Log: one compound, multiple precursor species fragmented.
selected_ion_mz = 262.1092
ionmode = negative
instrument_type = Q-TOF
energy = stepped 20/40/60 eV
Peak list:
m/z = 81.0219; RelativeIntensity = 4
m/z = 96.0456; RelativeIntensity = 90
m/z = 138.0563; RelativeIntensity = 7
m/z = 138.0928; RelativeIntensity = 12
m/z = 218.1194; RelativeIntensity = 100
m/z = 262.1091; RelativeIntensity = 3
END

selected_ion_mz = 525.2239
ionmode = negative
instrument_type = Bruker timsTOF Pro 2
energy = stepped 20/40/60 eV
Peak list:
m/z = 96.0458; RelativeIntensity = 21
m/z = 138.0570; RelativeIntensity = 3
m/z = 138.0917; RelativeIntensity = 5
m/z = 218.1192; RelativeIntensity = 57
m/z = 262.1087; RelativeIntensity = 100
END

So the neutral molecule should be 263.1165 from 262.1092 as [M-H]-, 263.1156 from 525.2239 as [2M-H]-.
1. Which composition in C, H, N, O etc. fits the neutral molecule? C14H17NO4
2. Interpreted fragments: from the [2M-H]- precursor, 262.1087 C14H16NO4-; 218.1192 C13H16NO2-; 138.0917 C8H12NO-; 96.0458 C5H6NO-
3. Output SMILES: O=C(CC1=CCCCC1)NCc1ccc(C(=O)O)o1
4. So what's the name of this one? 5-{[2-(cyclohex-1-en-1-yl)acetamido]methyl}furan-2-carboxylic acid
